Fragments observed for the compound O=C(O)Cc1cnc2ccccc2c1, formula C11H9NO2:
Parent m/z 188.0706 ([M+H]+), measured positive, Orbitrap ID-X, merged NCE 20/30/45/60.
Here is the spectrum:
mass/charge	Abund	ion
115.0539	0.156
116.0617	0.032
117.0570	0.035
142.0649	0.102	C10H8N+
143.0726	0.594	C10H9N+
144.0804	0.021	C10H10N+
160.0754	0.071	C10H10NO+
170.0598	0.130	C11H8NO+
188.0705	1.000	C11H10NO2+
